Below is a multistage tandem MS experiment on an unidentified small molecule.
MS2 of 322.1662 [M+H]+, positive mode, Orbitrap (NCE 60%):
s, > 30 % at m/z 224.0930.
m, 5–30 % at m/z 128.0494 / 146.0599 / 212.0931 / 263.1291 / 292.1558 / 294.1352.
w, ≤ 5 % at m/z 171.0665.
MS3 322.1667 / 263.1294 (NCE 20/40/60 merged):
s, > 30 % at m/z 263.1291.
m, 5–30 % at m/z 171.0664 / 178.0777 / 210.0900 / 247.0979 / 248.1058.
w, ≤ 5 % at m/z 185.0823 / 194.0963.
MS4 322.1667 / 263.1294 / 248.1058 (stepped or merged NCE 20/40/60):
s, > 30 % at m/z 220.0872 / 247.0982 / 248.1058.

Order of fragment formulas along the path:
C18H20N5O+, minus C2H5NO gives C16H15N4+, minus CH3 gives C15H12N4+
Neutral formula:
C18H19N5O
Annotated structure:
c1(-c2cc(N3CCC4(CCO4)CC3)n3ncnc3n2)ccccc1
